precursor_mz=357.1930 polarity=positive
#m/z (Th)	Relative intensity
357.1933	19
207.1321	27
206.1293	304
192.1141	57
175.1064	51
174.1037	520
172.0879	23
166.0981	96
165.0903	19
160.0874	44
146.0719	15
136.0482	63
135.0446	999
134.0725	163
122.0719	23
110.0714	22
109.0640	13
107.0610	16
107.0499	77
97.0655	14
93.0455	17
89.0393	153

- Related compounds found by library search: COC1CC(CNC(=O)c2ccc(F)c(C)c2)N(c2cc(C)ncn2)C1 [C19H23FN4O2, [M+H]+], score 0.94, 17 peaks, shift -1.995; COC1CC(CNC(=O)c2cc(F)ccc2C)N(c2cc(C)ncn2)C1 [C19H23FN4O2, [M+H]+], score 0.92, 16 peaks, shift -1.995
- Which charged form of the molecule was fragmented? [M+H]+
- Formula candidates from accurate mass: C12H30ClN6O2P (+0.2 ppm), C19H24N4O3 (+2.5 ppm), C18H29ClN2O3 (-2.7 ppm), C14H30FN2O5P (-5.4 ppm), C18H28O7 (+6.2 ppm); 48 CHNOPSFCl formulas within 10 ppm
- Neutral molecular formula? C19H24N4O3
- Formula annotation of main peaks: 206.1293 C11H16N3O+; 174.1037 C10H12N3+; 135.0446 C8H7O2+
- Propose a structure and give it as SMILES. COC1CC(CNC(=O)c2cccc(CO)c2)N(c2cc(C)ncn2)C1
- Instrument: Bruker timsTOF Pro 2
- Energy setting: 40 eV
- Collision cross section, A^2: 188.4
